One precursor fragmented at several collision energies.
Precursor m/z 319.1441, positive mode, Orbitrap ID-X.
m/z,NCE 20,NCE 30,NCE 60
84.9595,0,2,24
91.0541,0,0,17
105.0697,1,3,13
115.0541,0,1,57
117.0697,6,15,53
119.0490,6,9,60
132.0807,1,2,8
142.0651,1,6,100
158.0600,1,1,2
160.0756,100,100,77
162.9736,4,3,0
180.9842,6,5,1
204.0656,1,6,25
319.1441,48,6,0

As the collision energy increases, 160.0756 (C10H10NO+) gives way to 142.0651 (C10H8N+) as the dominant ion.
Adduct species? [M+H]+
List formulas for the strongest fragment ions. 160.0756 C10H10NO+, 142.0651 C10H8N+, 117.0697 C9H9+, 115.0541 C9H7+, 105.0697 C8H9+, 91.0541 C7H7+
MolecularFormula: C20H18N2O2
What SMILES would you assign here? Cc1ccc(-c2cc(C(=O)N3CCc4ccccc4C3)no2)cc1
